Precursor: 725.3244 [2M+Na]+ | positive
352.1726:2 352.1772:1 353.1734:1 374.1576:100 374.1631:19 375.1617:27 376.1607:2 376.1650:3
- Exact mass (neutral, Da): 351.1682
- Which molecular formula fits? C18H25NO6
- Instrument: Bruker timsTOF Pro 2
- Collision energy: 20 eV
- CCS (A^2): 254.7
